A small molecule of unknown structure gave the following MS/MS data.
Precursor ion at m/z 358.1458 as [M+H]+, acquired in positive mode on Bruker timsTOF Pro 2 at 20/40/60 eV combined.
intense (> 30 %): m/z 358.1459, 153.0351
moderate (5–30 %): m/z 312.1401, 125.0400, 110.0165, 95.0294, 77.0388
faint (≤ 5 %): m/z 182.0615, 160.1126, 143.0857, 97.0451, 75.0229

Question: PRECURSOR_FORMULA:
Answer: C20H21FNO4+
Question: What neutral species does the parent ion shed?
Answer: CH2O2 (formic acid (or H2O + CO)) to 312.1401
Question: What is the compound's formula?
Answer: C20H20FNO4
Question: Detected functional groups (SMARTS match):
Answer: carboxylic acid, amide, methoxy, benzene ring, piperidine, aryl fluoride
Question: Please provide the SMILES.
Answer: c1cc(OC)c(F)c(C(=O)N2CCC(C(=O)O)(c3ccccc3)CC2)c1
